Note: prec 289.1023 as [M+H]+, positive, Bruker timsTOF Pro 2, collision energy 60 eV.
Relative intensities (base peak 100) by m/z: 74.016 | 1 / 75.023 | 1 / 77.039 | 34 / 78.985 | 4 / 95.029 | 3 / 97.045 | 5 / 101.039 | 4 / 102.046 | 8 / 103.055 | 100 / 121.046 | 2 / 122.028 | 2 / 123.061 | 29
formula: C12H17FN2O3S
smiles: CC(NS(C)(=O)=O)C(=O)NCCc1ccc(F)cc1
